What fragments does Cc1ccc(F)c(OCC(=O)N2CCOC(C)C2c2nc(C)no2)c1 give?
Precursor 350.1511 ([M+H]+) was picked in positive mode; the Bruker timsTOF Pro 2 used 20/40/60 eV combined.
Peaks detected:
strong (>30%): 141.080 266.119
medium (5-30%): 84.045 91.055 99.069 100.076 109.046 111.061 112.077 139.056 196.109 350.152
weak (<5%): 83.030 98.061 184.109 223.089
